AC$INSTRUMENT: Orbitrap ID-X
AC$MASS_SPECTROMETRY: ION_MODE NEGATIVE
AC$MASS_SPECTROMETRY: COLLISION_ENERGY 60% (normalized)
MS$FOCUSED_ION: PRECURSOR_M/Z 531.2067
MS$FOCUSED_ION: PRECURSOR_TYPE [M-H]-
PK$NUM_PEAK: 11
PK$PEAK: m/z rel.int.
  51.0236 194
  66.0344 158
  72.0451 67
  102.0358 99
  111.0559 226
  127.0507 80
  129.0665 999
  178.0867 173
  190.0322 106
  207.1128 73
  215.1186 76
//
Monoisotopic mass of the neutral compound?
532.2156
Possible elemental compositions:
C21H39ClF5O5P (-0.8 ppm), C26H33FN4O5S (-3.0 ppm), C17H35ClF5N6O3P (+4.3 ppm); 209 CHNOPSFCl formulas within 5 ppm
Assigned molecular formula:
C26H33FN4O5S
Annotation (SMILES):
Cc1ncsc1-c1ccc(CNC(=O)C2CC(O)CN2C(=O)C(NC(=O)C2(F)CC2)C(C)(C)C)c(O)c1
